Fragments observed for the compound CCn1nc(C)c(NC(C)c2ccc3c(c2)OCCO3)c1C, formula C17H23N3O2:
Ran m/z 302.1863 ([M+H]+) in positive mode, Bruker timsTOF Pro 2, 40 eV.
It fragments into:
91.0551 [11] C7H7+
107.0496 [2] C7H7O+
119.0500 [7] C8H7O+
124.0880 [2] C6H10N3+
140.1188 [4] C7H14N3+
163.0762 [100] C10H11O2+
